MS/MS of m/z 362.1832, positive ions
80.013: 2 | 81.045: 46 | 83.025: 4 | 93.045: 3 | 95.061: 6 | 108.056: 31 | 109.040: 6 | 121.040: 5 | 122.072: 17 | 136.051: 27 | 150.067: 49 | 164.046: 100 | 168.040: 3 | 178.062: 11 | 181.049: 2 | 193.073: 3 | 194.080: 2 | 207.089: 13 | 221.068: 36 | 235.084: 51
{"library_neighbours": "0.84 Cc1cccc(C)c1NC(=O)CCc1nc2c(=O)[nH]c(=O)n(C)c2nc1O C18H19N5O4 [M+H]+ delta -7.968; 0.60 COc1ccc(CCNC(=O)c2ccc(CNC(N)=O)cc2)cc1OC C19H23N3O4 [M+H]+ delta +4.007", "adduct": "[M+H]+", "candidate_formulas": "C17H29ClFN3S (+1.2 ppm), C13H30F2N3O2PS (-1.4 ppm), C9H25ClFN9O3 (+1.7 ppm), C17H23N5O4 (+2.5 ppm), C10H28FN7O2S2 (+8.1 ppm); 52 CHNOPSFCl formulas within 10 ppm", "formula": "C17H23N5O4", "precursor_ion": "C17H24N5O4+", "groups": "amide; pyrimidine", "smiles": "[nH]1c(=O)c(CCC(=O)NC2CCCCC2)nc2c(=O)n(C)c(=O)n(C)c12", "instrument": "Bruker timsTOF Pro 2", "collision_energy": "60 eV", "ccs": "191.8"}
